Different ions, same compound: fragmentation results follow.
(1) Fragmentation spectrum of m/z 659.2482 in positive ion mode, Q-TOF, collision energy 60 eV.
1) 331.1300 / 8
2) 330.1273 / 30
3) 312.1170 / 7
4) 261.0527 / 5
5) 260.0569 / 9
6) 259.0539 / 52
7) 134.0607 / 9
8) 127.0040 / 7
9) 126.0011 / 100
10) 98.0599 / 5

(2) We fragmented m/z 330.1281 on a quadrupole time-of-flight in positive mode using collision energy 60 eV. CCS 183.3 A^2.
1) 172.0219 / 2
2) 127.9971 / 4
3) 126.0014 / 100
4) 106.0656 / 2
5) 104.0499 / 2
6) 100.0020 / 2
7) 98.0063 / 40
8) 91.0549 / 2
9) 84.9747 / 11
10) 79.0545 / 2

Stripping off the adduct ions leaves 329.1205 from 659.2482 as [2M+H]+; 329.1208 from 330.1281 as [M+H]+.
formula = C17H19N3O2S
fragments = from the [M+H]+ precursor, 126.0014 C5H4NOS+, 98.0063 C4H4NS+
smiles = Cc1nc(C(=O)Nc2cccc(C(=O)N3CCCC3)c2C)cs1
